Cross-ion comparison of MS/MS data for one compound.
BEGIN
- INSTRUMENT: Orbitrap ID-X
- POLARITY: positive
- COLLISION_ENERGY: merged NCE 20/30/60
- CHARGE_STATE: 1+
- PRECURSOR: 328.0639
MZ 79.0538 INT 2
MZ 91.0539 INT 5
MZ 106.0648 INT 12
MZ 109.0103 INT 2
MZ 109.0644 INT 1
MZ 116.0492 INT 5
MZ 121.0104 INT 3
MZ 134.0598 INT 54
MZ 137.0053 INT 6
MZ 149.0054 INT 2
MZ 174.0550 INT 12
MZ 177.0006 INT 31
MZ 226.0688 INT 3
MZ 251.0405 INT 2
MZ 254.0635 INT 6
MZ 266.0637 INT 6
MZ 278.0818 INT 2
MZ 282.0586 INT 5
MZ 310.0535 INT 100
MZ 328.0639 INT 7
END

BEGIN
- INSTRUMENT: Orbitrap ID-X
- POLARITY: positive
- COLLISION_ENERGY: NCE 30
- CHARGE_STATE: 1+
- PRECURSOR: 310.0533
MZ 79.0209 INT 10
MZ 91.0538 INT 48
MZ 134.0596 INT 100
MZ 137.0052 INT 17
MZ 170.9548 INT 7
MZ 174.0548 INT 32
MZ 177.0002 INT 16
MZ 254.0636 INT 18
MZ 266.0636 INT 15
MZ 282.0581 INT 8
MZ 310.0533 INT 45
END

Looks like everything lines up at 327.0566 from 328.0639 as [M+H]+, 327.0566 from 310.0533 as [M+H-H2O]+ neutral.
{"formula": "C17H13NO4S", "fragments": "from the [M+H]+ precursor, 310.0535 C17H12NO3S+, 254.0635 C15H12NOS+, 177.0006 C9H5O2S+, 174.0550 C10H8NO2+, 134.0598 C8H8NO+", "smiles": "Cn1c(=O)c(Sc2ccccc2C(=O)O)c(O)c2ccccc21"}
